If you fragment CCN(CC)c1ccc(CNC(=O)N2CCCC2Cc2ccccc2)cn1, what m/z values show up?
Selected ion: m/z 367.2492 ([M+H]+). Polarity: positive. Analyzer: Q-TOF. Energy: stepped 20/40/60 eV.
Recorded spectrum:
strong (>30%): 178.0983 206.1298 367.2504
medium (5-30%): 107.0611 135.0925 150.0670 162.0671 163.1240
weak (<5%): 108.0697 176.0825
CCS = 190.5
